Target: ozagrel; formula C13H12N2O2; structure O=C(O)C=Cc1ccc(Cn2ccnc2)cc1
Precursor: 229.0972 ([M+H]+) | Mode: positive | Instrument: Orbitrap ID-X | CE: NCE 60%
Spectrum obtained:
|m/z (Th)|Relative|
|:---|:---|
|55.018|8|
|68.997|6|
|79.054|3|
|91.054|11|
|105.070|10|
|115.054|100|
|133.065|5|
|161.060|14|
